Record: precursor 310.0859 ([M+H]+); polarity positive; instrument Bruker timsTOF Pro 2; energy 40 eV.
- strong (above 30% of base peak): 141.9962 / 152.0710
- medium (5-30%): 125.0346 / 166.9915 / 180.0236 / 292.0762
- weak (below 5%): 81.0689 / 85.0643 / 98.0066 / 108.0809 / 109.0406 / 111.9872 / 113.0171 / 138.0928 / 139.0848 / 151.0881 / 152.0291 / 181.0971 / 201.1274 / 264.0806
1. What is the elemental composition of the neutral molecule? C13H15N3O4S
2. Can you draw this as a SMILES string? CC(C)(C)c1cc(C(=O)NCc2nc(C(=O)O)cs2)no1
